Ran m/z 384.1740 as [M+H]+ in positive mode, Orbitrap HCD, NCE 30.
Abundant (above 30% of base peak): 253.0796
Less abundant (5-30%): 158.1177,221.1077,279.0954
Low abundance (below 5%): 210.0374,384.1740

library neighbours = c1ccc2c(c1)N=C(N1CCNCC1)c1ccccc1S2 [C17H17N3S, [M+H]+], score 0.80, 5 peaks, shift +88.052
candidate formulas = C21H25N3O2S (-0.1 ppm), C15H27ClF5NO2 (+4.4 ppm), C19H30NO3PS (-4.4 ppm), C22H26NO3P (+4.4 ppm); 42 CHNOPSFCl formulas within 5 ppm
formula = C21H25N3O2S
precursor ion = C21H26N3O2S+
smiles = OCCOCCN1CCN(C2=Nc3ccccc3Sc3ccccc32)CC1
name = quetiapine
